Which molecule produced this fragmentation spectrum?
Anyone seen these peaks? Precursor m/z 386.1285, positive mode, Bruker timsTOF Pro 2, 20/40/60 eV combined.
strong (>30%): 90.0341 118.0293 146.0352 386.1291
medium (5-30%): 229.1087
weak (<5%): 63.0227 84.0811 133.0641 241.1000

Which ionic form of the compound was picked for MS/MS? [M+H]+. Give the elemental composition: C18H19N5O3S. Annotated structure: n1n[nH]c2ccc(C(=O)N3CCC(NS(=O)(=O)c4ccccc4)CC3)cc12.
